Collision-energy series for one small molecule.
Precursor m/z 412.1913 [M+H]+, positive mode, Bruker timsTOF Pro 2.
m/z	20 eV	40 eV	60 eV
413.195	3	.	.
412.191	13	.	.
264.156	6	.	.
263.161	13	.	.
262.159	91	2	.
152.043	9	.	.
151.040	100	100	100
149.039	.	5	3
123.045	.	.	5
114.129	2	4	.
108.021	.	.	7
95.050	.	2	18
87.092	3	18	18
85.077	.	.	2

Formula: C19H29N3O5S
Smiles: COc1ccc(C(=O)N2CCN(S(=O)(=O)N(C)C3CCCCC3)CC2)c(O)c1
